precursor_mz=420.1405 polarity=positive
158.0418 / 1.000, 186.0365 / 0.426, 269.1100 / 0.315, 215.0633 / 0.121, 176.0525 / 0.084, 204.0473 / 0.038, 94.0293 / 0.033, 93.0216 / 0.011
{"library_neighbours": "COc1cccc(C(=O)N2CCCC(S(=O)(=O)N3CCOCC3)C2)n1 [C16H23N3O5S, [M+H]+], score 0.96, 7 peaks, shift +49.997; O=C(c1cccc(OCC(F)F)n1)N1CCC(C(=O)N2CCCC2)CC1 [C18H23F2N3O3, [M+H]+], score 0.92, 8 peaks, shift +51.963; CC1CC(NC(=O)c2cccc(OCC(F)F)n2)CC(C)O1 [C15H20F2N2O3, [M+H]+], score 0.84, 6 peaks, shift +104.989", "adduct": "[M+H]+", "neutral_mass": "419.1326", "candidate_formulas": "C15H17F4N7O3 (+0.8 ppm), C17H23F2N3O5S (+1.4 ppm), C12H27ClFN7O2S2 (-1.9 ppm); 178 CHNOPSFCl formulas within 10 ppm", "formula": "C17H23F2N3O5S", "fragments": "269.1100 C13H15F2N2O2+; 186.0365 C8H6F2NO2+; 158.0418 C7H6F2NO+", "smiles": "O=C(c1cccc(OCC(F)F)n1)N1CCCC(S(=O)(=O)N2CCOCC2)C1", "name": "4-({1-[6-(2,2-difluoroethoxy)pyridine-2-carbonyl]piperidin-3-yl}sulfonyl)morpholine", "instrument": "Bruker timsTOF Pro 2", "collision_energy": "40 eV", "ccs": "187.1"}
